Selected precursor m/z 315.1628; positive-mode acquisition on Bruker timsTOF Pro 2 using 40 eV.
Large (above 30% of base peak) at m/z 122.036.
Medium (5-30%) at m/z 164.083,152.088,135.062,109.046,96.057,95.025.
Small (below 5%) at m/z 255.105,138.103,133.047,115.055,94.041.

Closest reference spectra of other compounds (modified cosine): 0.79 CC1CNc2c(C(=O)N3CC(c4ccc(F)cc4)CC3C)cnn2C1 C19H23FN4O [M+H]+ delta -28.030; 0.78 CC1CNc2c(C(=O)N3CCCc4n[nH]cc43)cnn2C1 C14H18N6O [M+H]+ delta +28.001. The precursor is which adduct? [M+H]+. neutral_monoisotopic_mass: 314.1543. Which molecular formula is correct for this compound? C17H19FN4O. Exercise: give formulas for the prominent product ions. 164.083 C8H10N3O+; 152.088 C9H11FN+; 135.062 C9H8F+; 122.036 C5H4N3O+; 109.046 C7H6F+. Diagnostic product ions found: 109.046 = fluorobenzyl. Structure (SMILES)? CC1CNc2c(C(=O)NC3CC3c3ccc(F)cc3)cnn2C1.
